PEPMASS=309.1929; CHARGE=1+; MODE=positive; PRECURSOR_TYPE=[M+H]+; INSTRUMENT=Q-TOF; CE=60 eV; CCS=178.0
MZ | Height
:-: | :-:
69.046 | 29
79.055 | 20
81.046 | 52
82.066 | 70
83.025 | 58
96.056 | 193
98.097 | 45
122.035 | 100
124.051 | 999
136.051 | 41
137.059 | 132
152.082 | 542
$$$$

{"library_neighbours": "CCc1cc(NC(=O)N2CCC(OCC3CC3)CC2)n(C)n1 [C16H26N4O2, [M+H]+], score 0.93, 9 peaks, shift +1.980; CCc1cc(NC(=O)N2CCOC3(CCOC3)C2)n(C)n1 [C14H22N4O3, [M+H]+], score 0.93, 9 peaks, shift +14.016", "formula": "C15H24N4O3", "name": "methyl (3S,4S)-1-[(3-ethyl-1-methyl-1H-pyrazol-5-yl)carbamoyl]-3,4-dimethylpyrrolidine-3-carboxylate", "smiles": "CCc1cc(NC(=O)N2CC(C)C(C)(C(=O)OC)C2)n(C)n1"}
